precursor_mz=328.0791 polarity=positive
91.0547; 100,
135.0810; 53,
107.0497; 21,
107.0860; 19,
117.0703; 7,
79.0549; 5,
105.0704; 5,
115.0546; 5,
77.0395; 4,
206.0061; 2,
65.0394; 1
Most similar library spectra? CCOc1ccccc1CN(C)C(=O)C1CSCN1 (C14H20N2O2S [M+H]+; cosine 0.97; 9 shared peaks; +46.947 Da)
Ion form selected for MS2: [M+H]+
Possible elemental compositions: C11H18ClNO8 (-0.8 ppm), C13H17N3O3S2 (+2.1 ppm), C13H11F6NO2 (+7.4 ppm); 74 CHNOPSFCl formulas within 10 ppm
Provide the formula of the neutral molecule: C13H17N3O3S2
Which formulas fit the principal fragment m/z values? 135.0810 C9H11O+, 117.0703 C9H9+, 107.0860 C8H11+, 107.0497 C7H7O+, 91.0547 C7H7+
Sum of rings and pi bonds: 7
Propose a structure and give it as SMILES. CCOc1ccccc1CNc1nc(C)c(S(N)(=O)=O)s1
Which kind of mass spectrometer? Bruker timsTOF Pro 2
Which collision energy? 40 eV
CCS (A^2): 172.7
